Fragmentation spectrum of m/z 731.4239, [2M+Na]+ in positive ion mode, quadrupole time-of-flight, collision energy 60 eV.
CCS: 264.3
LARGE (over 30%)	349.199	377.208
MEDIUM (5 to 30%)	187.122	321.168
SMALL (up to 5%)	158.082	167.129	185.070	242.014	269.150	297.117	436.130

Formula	C19H26N6O
Smiles	O=C(Cc1n[nH]c2c1CCCC2)N1CCCC1Cn1cc(C2CC2)nn1
